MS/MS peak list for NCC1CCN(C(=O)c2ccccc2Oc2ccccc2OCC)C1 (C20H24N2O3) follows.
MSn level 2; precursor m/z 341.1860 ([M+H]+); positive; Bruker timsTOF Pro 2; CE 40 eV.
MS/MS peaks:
- +++ (over 30%): 213.056, 241.087
- ++ (5 to 30%): 185.060, 212.048
